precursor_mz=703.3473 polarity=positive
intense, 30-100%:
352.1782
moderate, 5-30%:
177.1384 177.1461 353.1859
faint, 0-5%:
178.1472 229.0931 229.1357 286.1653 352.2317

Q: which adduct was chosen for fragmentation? [2M+H]+. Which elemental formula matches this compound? C19H21N5O2. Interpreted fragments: 352.1782 C19H22N5O2+; 177.1384 C11H17N2+. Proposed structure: Cn1ncc2c(O)c(C(=O)N3CCCCCC3c3ccncc3)cnc21. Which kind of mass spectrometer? Bruker timsTOF Pro 2. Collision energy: 20/40/60 eV combined. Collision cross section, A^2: 270.8.
